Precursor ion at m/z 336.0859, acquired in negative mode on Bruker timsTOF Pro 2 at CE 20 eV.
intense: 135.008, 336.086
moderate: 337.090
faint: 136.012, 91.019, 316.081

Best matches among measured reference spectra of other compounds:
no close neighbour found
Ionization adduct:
[M-H]-
Based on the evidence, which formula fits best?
C17H14F3NO3
Parent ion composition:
C17H13F3NO3-
Tentative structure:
c1c(O)ccc(C(=O)N2CCC(F)(c3cc(F)cc(F)c3)C2)c1O
State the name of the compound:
4-[3-(3,5-difluorophenyl)-3-fluoropyrrolidine-1-carbonyl]benzene-1,3-diol
